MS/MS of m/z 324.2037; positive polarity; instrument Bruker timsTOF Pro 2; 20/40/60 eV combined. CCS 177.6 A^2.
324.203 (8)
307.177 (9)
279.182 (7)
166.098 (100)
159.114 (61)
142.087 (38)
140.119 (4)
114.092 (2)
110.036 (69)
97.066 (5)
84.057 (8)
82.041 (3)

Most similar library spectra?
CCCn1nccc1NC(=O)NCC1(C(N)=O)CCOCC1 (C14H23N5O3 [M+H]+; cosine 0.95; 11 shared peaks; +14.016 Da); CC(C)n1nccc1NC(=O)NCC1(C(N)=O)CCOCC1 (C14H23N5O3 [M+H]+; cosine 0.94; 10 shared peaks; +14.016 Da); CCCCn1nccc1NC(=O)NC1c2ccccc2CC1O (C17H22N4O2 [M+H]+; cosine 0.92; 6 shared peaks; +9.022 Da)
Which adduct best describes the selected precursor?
[M+H]+
Deduce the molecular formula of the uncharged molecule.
C15H25N5O3
Characteristic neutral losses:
H3N (ammonia) to 307.177; CH3NO (formamide (or NH3 + CO)) to 279.182
SMILES:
CC(C)Cn1nccc1NC(=O)NCC1(C(N)=O)CCOCC1
Any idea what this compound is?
4-[({[1-(2-methylpropyl)-1H-pyrazol-5-yl]carbamoyl}amino)methyl]oxane-4-carboxamide
